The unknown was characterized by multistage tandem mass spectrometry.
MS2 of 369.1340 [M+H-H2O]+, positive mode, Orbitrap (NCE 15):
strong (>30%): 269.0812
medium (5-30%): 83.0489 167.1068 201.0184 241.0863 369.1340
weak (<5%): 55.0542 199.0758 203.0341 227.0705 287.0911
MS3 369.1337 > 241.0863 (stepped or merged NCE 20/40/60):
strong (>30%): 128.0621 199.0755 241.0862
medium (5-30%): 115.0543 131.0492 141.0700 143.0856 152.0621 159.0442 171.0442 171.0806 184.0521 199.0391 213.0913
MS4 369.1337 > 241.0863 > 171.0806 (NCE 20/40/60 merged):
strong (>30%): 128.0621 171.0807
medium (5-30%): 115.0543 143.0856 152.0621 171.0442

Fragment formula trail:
C21H21O6+ -(C6H8O3)-> C15H13O3+
formula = C21H22O7
smiles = c1cc(=O)oc2c(OCC(OC(=O)C(C)=CC)C(C)(C)O)c3occc3cc12
name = Tomasin
